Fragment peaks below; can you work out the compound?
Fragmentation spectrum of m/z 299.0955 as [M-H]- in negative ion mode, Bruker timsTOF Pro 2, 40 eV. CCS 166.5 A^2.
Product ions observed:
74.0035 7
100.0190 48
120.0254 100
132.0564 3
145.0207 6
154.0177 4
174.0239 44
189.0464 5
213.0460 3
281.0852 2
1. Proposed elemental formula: C15H13FN4O2
2. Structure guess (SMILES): N#Cc1cc(C(=O)NC2CC(O)C2n2cccn2)ccc1F
